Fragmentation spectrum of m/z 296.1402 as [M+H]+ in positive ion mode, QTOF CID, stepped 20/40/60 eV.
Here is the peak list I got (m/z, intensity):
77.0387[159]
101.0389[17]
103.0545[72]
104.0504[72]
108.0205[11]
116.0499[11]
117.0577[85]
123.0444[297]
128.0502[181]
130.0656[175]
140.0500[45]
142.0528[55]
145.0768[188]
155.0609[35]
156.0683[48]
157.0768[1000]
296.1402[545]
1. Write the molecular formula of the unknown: C17H17N3O2
2. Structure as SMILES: CCc1ccc(C(=O)NCc2cnn(-c3ccccc3)c2)o1
